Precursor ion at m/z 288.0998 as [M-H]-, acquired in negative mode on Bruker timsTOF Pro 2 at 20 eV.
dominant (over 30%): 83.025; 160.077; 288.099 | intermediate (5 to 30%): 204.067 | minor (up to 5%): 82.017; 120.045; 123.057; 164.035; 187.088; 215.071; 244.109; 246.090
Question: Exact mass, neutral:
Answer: 289.1063
Question: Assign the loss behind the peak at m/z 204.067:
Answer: C3H4N2O
Question: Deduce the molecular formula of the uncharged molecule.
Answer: C14H15N3O4
Question: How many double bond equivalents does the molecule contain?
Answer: 9
Question: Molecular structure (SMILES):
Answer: CCC(NC(=O)c1cccc(C(=O)O)c1)c1noc(C)n1
